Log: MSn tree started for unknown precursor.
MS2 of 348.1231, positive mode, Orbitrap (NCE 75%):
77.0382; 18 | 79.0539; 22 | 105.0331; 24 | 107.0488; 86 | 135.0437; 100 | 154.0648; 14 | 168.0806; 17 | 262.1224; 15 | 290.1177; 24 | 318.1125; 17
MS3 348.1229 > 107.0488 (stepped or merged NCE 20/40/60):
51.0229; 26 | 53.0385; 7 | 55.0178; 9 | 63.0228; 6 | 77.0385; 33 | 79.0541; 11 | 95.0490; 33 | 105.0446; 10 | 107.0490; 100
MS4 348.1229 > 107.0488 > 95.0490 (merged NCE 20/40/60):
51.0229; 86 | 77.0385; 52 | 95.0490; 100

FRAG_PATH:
C21H18NO4+ -(C14H11NO3)-> C7H7O+ -(C)-> C6H7O+
Adduct: [M+H]+
Formula: C21H17NO4
Smiles: c1cc2c(cc1Cc1cncc(Cc3ccc4c(c3)OCO4)c1)OCO2
Name: 3,5-bis(1,3-benzodioxol-5-ylmethyl)pyridine
